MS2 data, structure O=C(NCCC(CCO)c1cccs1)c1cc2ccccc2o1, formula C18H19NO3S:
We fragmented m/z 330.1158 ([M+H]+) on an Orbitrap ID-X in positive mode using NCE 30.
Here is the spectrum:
Ion m/z      Height       annotation
======================================
151.058      1.000        C9H11S+
145.028      0.783        C9H5O2+
123.026      0.151        C7H7S+
174.055      0.124        C10H8NO2+
149.023      0.080
162.055      0.073        C9H8NO2+
117.070      0.051
97.011       0.038        C5H5S+
228.102      0.034        C14H14NO2+
149.042      0.032        C9H9S+
105.070      0.024
330.116      0.022        C18H20NO3S+
